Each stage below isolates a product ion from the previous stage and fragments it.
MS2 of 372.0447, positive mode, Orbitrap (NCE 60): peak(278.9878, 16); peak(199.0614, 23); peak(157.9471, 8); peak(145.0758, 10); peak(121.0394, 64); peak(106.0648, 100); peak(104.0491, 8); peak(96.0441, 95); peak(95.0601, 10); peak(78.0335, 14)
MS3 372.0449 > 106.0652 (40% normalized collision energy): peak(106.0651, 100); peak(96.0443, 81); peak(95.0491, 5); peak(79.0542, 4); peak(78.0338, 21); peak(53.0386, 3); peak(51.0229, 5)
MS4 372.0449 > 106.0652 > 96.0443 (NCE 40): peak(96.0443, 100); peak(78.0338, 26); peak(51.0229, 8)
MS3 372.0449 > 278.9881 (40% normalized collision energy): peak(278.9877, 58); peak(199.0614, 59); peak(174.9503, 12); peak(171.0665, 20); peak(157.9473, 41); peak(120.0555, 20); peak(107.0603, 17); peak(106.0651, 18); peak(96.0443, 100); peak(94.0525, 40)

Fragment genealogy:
C16H15BrN5O+ -(C9H7BrN4O)-> C7H8N+
C16H15BrN5O+ -(C6H7N)-> C10H8BrN4O+
Q: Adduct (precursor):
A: [M+H]+
Q: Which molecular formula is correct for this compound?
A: C16H14BrN5O
Q: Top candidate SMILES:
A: O=c1c(Br)c(NCCc2ccccn2)cnn1-c1ccccn1
